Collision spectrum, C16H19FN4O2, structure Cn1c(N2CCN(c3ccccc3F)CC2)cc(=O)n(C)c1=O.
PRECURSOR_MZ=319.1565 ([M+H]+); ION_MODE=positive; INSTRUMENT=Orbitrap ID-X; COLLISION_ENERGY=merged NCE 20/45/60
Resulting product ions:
82.029 133
83.060 243 C4H7N2+
96.044 88
122.040 109 C7H5FN+
125.071 99
138.071 125 C8H9FN+
166.066 99
179.098 104 C10H12FN2+
181.114 109 C10H14FN2+
182.092 391 C8H12N3O2+
319.157 999 C16H20FN4O2+
